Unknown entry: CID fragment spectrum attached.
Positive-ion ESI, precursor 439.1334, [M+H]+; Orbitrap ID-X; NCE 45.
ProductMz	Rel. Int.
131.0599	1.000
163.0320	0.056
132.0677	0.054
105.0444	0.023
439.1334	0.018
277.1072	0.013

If [M+H]+ is correct, the neutral compound is 439.1334 - 1.0073 = 438.1261 Da.
Accurate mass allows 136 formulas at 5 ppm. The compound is C24H18N6OS (-0.4 ppm, 19 rings plus double bonds).
Fragment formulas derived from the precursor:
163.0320 C8H7N2S+, loss of C16H12N4O
132.0677 C8H8N2+, loss of C16H11N4OS
131.0599 C8H7N2+, loss of C16H12N4OS
Candidate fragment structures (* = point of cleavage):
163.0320 *SCc1cn2ccccc2n1
132.0677 *Cc1cn2ccccc2n1
131.0599 *Cc1cn2ccccc2n1
Thus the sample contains 3-[({IMIDAZO[1,2-A]PYRIDIN-2-YL}METHYL)SULFANYL]-5-(4-METHOXYPHENYL)-[1,2,4]TRIAZOLO[4,3-C]QUINAZOLINE (C24H18N6OS), drawn as COc1ccc(-c2nc3ccccc3c3nnc(SCc4cn5ccccc5n4)n23)cc1.
